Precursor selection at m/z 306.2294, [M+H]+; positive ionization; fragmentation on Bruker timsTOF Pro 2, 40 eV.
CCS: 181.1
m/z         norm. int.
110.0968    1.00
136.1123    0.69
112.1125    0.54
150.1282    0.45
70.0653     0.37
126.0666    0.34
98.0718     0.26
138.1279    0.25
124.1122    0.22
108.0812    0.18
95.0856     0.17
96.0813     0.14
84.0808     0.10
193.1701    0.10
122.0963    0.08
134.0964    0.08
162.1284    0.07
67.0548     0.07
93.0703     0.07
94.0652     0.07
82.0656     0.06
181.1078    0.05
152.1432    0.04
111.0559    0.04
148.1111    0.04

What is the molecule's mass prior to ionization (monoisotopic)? 305.2216
What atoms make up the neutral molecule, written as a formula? C16H27N5O
Which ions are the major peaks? 150.1282 C10H16N+; 136.1123 C9H14N+; 112.1125 C7H14N+; 110.0968 C7H12N+; 70.0653 C4H8N+
State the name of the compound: 5-[(1-cyclopropyl-decahydro-1,6-naphthyridin-6-yl)methyl]-N,N-dimethyl-1,2,4-oxadiazol-3-amine
Top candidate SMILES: CN(C)c1noc(CN2CCC3C(CCCN3C3CC3)C2)n1
